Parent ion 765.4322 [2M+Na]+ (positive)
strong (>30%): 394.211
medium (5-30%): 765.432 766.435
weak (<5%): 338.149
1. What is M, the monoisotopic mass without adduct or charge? 371.2209
2. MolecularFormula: C21H29N3O3
3. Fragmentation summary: 394.211 C21H29N3NaO3+; 338.149 C17H21N3NaO3+
4. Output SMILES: COc1ccc(C2CCCN2C(=O)c2cc(C)n(C(C)(C)C)n2)cc1OC
5. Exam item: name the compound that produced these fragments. 1-tert-butyl-3-[2-(3,4-dimethoxyphenyl)pyrrolidine-1-carbonyl]-5-methyl-1H-pyrazole
6. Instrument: Bruker timsTOF Pro 2
7. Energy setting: stepped 20/40/60 eV
8. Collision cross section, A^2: 281.9
